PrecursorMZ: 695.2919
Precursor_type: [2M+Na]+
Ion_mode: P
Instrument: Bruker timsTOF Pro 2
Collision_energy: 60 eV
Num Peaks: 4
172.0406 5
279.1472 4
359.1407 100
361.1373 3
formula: C17H24N2O3S
smiles: CC1CCC(NC(=O)N2CCC(S(C)(=O)=O)C2)c2ccccc21
name: 3-methanesulfonyl-N-(4-methyl-1,2,3,4-tetrahydronaphthalen-1-yl)pyrrolidine-1-carboxamide
